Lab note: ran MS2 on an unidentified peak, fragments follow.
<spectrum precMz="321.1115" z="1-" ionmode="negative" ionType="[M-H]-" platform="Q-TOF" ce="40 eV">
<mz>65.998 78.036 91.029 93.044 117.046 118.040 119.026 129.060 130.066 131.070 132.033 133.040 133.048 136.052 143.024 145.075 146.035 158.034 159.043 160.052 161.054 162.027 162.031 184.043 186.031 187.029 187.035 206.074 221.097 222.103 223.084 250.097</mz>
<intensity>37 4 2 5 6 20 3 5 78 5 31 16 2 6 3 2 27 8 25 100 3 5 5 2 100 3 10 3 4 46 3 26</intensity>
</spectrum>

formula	C16H14N6O2
smiles	Cc1cccc(-n2cc(C(=O)Nc3cnccc3C(N)=O)nn2)c1
